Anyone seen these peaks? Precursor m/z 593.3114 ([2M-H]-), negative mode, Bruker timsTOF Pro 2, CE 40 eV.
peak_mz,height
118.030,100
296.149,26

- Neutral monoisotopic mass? 297.1590
- Ion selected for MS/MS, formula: C32H37N10O2-
- Fragmentation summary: 296.149 C16H18N5O-; 118.030 C7H4NO-
- Give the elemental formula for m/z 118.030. C7H4NO-
- Which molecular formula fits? C16H19N5O
- Write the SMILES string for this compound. N#Cc1ccc(OCCN2CCCCC2c2nnc[nH]2)cc1
